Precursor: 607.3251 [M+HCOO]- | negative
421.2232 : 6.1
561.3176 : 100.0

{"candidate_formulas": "C31H42N6O4 (+0.3 ppm), C28H55Cl2F2O2P (-2.8 ppm), C27H50ClF3O6 (+3.7 ppm), C25H50ClF3N4O2S (-4.6 ppm), C25H46F4N2O7 (+4.9 ppm); 122 CHNOPSFCl formulas within 5 ppm", "formula": "C31H42N6O4", "precursor_ion": "C32H43N6O6-", "fragments": "561.3176 C31H41N6O4-; 421.2232 C24H29N4O3-", "smiles": "CCN1C(C)(C)CC(Oc2ccc(C(=O)Nc3ccc(NC(=O)Nc4cc(C(C)(C)C)on4)cc3)nc2)CC1(C)C", "instrument": "Orbitrap ID-X", "collision_energy": "NCE 15"}
